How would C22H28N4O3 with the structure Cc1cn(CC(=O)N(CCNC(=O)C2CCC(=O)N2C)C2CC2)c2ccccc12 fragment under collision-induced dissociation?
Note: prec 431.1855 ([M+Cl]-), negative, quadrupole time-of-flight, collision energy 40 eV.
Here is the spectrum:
Low abundance, ≤ 5 % at m/z 170.057,170.062 [C11H8NO-].
Less abundant, 5–30 % at m/z 141.068 [C6H9N2O2-],227.118 [C14H15N2O-].
Abundant, > 30 % at m/z 224.140 [C11H18N3O2-].
Ion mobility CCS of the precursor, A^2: 206.5
